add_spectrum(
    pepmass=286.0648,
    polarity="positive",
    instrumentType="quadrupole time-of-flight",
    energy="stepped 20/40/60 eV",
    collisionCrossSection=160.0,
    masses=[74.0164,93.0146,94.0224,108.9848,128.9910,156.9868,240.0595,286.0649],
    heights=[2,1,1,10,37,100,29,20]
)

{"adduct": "[M+H]+", "neutral_mass": "285.0568", "precursor_ion": "C13H14ClFNO3+", "neutral_losses": "CH2O2 (formic acid (or H2O + CO)) to 240.0595", "formula": "C13H13ClFNO3", "name": "1-(5-chloro-2-fluorobenzoyl)-3-methylpyrrolidine-3-carboxylic acid", "smiles": "N1(C(=O)c2cc(Cl)ccc2F)CCC(C)(C(=O)O)C1"}
